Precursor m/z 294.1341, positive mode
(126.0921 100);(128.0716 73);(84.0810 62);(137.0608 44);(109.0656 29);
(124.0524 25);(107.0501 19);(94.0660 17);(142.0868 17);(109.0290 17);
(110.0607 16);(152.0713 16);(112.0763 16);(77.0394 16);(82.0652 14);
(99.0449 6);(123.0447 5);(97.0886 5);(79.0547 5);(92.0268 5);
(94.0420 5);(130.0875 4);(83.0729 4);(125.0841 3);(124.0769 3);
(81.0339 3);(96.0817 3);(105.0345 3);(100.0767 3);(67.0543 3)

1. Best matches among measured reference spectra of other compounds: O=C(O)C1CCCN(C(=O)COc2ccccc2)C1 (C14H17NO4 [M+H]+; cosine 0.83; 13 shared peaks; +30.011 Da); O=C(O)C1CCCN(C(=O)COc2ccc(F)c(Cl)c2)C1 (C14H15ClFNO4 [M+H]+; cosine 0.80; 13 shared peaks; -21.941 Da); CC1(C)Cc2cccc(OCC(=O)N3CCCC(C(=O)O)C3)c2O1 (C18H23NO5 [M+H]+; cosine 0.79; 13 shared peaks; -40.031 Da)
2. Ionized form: [M+H]+
3. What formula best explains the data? C15H19NO5
4. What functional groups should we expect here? carboxylic acid; amide; methoxy; benzene ring; piperidine
5. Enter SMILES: C(Oc1ccc(OC)cc1)C(=O)N1CCCC(C(=O)O)C1
6. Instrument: Bruker timsTOF Pro 2
7. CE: 40 eV
8. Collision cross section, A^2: 169.1
